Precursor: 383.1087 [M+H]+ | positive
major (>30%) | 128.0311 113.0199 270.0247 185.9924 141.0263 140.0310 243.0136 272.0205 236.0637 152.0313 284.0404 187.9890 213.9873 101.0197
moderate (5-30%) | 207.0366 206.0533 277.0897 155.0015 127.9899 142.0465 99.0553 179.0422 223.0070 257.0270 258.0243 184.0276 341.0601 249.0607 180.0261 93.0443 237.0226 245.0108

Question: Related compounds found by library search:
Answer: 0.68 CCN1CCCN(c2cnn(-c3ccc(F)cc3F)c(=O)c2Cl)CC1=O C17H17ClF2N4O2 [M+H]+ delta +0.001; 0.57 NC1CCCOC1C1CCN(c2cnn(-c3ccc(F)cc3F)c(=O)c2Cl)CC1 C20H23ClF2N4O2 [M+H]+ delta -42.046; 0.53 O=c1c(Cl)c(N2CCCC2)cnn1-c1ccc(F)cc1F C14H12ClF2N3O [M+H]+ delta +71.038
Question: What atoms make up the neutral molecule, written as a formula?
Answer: C17H17ClF2N4O2
Question: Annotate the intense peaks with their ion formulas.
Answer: 284.0404 C12H9ClF2N3O+, 277.0897 C13H11F2N4O+, 270.0247 C11H7ClF2N3O+, 243.0136 C10H6ClF2N2O+, 207.0366 C10H5F2N2O+, 179.0422 C9H5F2N2+, 113.0199 C6H3F2+, 99.0553 C4H7N2O+
Question: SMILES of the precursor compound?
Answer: CC(C)N1CCN(c2cnn(-c3ccc(F)cc3F)c(=O)c2Cl)CC1=O
Question: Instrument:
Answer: Bruker timsTOF Pro 2
Question: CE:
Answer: 60 eV
Question: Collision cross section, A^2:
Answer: 186.7
